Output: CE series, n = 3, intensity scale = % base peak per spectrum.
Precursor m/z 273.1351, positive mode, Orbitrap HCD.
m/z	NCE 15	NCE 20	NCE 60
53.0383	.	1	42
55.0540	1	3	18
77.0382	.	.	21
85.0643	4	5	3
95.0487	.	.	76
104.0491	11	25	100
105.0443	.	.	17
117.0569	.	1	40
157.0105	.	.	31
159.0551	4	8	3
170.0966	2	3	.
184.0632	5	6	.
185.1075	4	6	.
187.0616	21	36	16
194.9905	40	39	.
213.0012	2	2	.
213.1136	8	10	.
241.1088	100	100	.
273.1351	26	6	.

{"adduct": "[M+H]+", "fragments": "241.1088 C13H13N4O+, 213.1136 C12H13N4+, 187.0616 C9H7N4O+, 95.0487 C6H7O+, 77.0382 C6H5+, 55.0540 C4H7+, 53.0383 C4H5+", "formula": "C14H16N4O2", "smiles": "COC(C(=O)Nc1cn(-c2ccccc2)nn1)C1CC1"}
